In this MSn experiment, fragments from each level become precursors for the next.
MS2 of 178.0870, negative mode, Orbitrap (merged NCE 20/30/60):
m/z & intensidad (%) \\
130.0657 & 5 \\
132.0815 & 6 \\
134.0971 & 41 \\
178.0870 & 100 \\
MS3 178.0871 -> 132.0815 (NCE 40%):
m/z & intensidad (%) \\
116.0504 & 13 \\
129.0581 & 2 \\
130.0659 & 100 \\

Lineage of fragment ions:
C10H12NO2- -(CH2O2)-> C9H10N-
- State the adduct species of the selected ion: [M-H]-
- Which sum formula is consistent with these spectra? C10H13NO2
- Putative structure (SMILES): Cc1cccc(C)c1NCC(=O)O
